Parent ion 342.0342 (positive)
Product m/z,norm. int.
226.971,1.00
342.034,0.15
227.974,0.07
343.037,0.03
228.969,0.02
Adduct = [M+H]+
Formula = C14H16BrNO4
Precursor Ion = C14H17BrNO4+
Fragments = 226.971 C9H8BrO2+
Smiles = O=C(O)C1CCN(Cc2cc3c(cc2Br)OCCO3)C1
Instrument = Bruker timsTOF Pro 2
Collision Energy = 20 eV
Ccs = 165.8
